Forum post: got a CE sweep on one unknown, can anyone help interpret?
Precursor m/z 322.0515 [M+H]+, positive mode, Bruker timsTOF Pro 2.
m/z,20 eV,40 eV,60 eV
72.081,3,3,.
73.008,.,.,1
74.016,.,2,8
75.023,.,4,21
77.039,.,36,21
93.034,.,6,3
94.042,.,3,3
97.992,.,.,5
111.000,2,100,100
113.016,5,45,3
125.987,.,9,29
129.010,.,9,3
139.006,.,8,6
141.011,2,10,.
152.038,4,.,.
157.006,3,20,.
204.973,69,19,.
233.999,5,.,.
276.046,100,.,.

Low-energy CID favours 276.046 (C11H15ClNO3S+), whereas high-energy CID favours 111.000 (C6H4Cl+).
FRAGMENTS: 276.046 C11H15ClNO3S+; 204.973 C7H6ClO3S+; 113.016 C6H6Cl+; 111.000 C6H4Cl+; 77.039 C6H5+; 75.023 C6H3+
FORMULA: C12H16ClNO5S
SMILES: CCCN(CC(=O)O)S(=O)(=O)c1cc(Cl)ccc1OC
